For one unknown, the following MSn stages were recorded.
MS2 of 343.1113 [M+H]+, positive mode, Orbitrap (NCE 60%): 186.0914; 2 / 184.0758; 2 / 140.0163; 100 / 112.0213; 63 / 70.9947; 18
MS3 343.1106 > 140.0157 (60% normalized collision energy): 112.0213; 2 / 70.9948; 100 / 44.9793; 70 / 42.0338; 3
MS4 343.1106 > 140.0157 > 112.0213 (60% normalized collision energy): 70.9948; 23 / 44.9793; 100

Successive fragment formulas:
C18H19N2O3S+ -(C12H13NO2)-> C6H6NOS+ -(CO)-> C5H6NS+
1. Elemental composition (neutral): C18H18N2O3S
2. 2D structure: Cc1nc(C)c(C(=O)N2CCCC3(C2)OC(=O)c2ccccc23)s1
